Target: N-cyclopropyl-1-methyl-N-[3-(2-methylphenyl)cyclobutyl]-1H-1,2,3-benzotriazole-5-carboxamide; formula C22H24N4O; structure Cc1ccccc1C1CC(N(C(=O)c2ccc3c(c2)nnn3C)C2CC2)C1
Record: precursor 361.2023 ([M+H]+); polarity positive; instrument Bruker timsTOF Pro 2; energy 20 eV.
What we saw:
#1 [132.0446,5]
#2 [145.1017,14] = C11H13+
#3 [160.0512,100] = C8H6N3O+
#4 [217.1086,8] = C11H13N4O+
#5 [361.2033,31] = C22H25N4O+
